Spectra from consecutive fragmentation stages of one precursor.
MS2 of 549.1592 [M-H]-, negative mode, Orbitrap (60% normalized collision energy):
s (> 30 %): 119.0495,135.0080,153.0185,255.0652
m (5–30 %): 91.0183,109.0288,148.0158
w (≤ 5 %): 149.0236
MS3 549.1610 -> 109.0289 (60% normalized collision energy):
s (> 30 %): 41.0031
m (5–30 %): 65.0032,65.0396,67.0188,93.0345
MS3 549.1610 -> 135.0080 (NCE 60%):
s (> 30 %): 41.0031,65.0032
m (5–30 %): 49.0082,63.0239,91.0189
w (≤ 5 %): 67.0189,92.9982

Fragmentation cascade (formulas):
C26H29O13- -(C20H24O11)-> C6H5O2-
C26H29O13- -(C19H26O10)-> C7H3O3-
formula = C26H30O13
np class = Shikimates and Phenylpropanoids / Flavonoids / Chalcones
smiles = O=C(C=Cc1ccc(O)cc1)c1ccc(OC2OC(CO)C(O)C(O)C2OC2OCC(O)(CO)C2O)cc1O
name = Licraside
main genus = Glycyrrhiza
